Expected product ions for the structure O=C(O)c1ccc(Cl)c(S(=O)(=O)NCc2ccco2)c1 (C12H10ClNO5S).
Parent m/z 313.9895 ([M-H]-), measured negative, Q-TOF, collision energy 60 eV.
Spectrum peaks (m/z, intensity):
63.963 100 O2S-
114.985 63
64.971 53 HO2S-
77.966 38 NO2S-
160.008 27 C5H6NO3S-
141.996 27 C5H4NO2S-
67.018 18 C4H3O-
86.989 13
